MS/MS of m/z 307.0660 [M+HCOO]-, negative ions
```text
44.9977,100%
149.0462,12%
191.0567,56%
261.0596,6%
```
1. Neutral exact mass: 262.0678
2. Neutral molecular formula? C9H9F3N4O2
3. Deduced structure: n1cn(CC(O)C(F)(F)F)c(=O)c2cnn(C)c12
4. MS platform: Orbitrap ID-X
5. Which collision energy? 20% (normalized)
